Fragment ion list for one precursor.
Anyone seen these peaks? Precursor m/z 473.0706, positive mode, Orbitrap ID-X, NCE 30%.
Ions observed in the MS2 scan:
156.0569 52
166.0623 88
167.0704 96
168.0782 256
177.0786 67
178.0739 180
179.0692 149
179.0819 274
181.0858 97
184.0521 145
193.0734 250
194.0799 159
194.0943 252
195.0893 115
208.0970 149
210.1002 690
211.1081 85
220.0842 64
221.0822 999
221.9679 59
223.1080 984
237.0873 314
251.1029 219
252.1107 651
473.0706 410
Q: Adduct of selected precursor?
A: [M+H]+
Q: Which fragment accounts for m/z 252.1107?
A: C12H16N2O4+
Q: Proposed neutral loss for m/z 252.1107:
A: C10H6BrO
Q: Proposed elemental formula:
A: C22H21BrN2O5
Q: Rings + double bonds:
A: 13
Q: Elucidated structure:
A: COc1cc(OC)c(OC)cc1C=NNC(=O)COc1ccc2ccccc2c1Br
